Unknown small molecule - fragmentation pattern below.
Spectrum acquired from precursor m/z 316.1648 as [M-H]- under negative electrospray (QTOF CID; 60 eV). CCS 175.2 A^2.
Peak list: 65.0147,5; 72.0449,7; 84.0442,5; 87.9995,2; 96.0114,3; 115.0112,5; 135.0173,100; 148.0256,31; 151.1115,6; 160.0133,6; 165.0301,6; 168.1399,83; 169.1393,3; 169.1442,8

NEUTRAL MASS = 317.1715
FORMULA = C15H22F3N3O
SMILES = CC1CCC(C)(C(=O)NCc2nc(C(F)(F)F)c[nH]2)C1(C)C
NAME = (1R,3S)-1,2,2,3-tetramethyl-N-{[4-(trifluoromethyl)-1H-imidazol-2-yl]methyl}cyclopentane-1-carboxamide
